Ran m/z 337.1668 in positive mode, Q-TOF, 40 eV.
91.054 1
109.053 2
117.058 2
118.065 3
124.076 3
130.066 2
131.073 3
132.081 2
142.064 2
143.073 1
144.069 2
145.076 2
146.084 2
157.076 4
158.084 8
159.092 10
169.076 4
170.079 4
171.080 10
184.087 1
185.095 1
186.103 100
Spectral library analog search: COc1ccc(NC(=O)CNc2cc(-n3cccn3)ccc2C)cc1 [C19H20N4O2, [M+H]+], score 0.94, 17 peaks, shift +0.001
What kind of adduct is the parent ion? [M+H]+
Possible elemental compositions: C19H20N4O2 (+2.7 ppm), C15H28O6S (-3.4 ppm), C16H24ClF3N2 (+4.5 ppm), C18H24O6 (+6.6 ppm), C9H24N10S2 (-9.4 ppm); 43 CHNOPSFCl formulas within 10 ppm
Which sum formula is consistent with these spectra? C19H20N4O2
Label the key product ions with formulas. 186.103 C11H12N3+; 169.076 C11H9N2+; 159.092 C10H11N2+; 158.084 C10H10N2+; 157.076 C10H9N2+
Number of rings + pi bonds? 12
Annotated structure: COc1ccccc1NC(=O)CNc1cc(-n2cccn2)ccc1C
